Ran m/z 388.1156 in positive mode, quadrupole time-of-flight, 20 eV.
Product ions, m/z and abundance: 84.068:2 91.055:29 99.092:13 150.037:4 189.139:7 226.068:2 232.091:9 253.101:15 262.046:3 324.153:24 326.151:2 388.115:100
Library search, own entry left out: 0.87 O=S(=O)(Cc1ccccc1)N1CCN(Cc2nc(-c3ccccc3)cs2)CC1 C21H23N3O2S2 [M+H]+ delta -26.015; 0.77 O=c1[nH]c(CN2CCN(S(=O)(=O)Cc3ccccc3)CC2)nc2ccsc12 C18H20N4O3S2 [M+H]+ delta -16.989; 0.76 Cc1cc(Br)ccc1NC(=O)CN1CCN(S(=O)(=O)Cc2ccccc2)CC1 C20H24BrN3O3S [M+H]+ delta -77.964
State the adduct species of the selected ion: [M+H]+
Possible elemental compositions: C14H16F3N7OS (-1.5 ppm), C19H21N3O2S2 (+2.1 ppm), C11H23ClN5O6P (+2.3 ppm); 138 CHNOPSFCl formulas within 10 ppm
Top-ranked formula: C19H21N3O2S2
Structural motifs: tertiary amine, sulfonamide, benzene ring, piperazine, thiazole
What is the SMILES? O=S(=O)(Cc1ccccc1)N1CCN(Cc2nc3ccccc3s2)CC1
